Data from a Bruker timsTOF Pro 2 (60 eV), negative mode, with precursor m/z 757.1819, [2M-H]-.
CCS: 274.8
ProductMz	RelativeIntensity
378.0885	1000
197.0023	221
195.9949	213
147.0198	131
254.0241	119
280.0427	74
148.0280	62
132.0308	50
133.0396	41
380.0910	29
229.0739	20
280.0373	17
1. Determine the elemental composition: C15H17N5O5S
2. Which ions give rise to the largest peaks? 254.0241 C9H8N3O4S-; 197.0023 C7H5N2O3S-; 147.0198 C7H3N2O2-; 133.0396 C7H5N2O-
3. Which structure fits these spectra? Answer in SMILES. CCc1noc(C2CC(O)CN2S(=O)(=O)c2ccc3[nH]c(=O)[nH]c3c2)n1
